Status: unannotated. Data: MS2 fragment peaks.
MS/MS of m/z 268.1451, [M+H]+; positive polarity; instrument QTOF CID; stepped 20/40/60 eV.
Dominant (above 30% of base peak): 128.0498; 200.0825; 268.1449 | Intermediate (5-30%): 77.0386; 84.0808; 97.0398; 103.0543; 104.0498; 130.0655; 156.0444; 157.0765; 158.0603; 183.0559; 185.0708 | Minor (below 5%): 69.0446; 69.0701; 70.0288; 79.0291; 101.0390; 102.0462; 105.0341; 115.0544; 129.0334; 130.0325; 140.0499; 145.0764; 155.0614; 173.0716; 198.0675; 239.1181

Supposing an [M+H]+ ion, M works out to 268.1451 - 1.0073 = 267.1378 Da.
11 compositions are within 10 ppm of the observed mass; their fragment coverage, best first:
C16H17N3O +2.5 ppm, 99%
C8H21N5O3S +4.9 ppm, 64%
C9H14FN9 +8.2 ppm, 62%
Fragment-based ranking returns C16H17N3O; error = +2.5 ppm, RDBE = 10.
Formulas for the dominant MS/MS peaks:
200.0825 C11H10N3O+, loss of C5H8
185.0708 C11H9N2O+, loss of C5H9N
183.0559 C11H7N2O+, loss of C5H11N
157.0765 C10H9N2+, loss of C6H9NO
155.0614 C10H7N2+, loss of C6H11NO
84.0808 C5H10N+, loss of C11H8N2O
77.0386 C6H5+, loss of C10H13N3O; phenyl
70.0288 C3H4NO+, loss of C13H14N2
ID: C1CC1C(C)NC(=O)c1cncnc1-c1ccccc1  FORMULA: C16H17N3O
